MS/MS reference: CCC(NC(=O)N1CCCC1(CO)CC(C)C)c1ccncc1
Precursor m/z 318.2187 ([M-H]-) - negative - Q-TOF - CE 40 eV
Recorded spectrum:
S (above 30% of base peak): [78.035 [C5H4N-], 161.072 [C9H9N2O-]]
M (5-30%): [85.066 [C5H9O-], 98.062 [C5H8NO-], 106.029 [C6H4NO-], 126.092 [C7H12NO-], 132.033 [C7H4N2O-], 136.111 [C9H14N-], 138.128 [C9H16N-], 154.123 [C9H16NO-], 156.138 [C9H18NO-]]
W (below 5%): [80.051 [C5H6N-], 134.098 [C9H12N-], 289.179 [C16H23N3O2-]]
